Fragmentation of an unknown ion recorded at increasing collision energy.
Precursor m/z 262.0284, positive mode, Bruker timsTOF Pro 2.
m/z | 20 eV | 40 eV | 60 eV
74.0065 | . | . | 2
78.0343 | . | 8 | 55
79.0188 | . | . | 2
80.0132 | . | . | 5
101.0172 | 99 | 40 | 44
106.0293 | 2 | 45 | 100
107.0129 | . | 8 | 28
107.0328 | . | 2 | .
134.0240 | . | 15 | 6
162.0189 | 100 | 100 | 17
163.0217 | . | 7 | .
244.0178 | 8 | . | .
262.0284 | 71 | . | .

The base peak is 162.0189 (C8H4NO3+) when the collision energy is low and 106.0293 (C6H4NO+) when it is high.
adduct	[M+H]+
fragments	162.0189 C8H4NO3+; 134.0240 C7H4NO2+; 106.0293 C6H4NO+; 101.0172 C3H5N2S+
formula	C11H7N3O3S
smiles	O=C(Nc1nccs1)c1cccc2[nH]c(=O)oc12
